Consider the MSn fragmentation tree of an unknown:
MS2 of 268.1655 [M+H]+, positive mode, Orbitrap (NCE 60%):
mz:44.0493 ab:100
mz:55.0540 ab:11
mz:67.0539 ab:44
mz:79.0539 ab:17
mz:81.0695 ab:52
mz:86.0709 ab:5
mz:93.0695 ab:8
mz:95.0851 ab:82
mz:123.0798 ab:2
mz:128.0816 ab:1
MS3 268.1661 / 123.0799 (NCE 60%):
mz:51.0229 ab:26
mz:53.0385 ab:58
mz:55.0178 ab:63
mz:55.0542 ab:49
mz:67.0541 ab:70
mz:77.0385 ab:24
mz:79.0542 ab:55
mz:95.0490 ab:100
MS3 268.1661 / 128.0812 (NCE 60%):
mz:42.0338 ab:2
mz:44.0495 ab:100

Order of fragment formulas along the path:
C13H22N3O3+, minus C5H11N3O2 gives C8H11O+
C13H22N3O3+, minus C8H12O2 gives C5H10N3O+
formula: C13H21N3O3
smiles: Cc1nc(CN(C)C(=O)CC2CCCCC2O)no1
